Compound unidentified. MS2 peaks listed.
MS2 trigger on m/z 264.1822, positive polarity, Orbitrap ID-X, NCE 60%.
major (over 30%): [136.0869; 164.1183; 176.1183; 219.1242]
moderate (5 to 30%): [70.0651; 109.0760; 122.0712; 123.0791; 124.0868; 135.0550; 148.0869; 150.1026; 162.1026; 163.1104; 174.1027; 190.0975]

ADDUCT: [M+H]+
FORMULA: C13H21N5O
SMILES: CCNC(=O)N1CCCC(c2nnc3n2CCC3)C1
